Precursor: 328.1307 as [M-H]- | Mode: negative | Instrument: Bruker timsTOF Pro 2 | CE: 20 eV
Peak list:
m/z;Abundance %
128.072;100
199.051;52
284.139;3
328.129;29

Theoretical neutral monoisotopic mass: 329.1376. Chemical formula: C17H19N3O4. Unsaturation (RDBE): 10. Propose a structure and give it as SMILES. Cn1nc(CC(=O)N2CCCCC2C(=O)O)c2ccccc2c1=O.
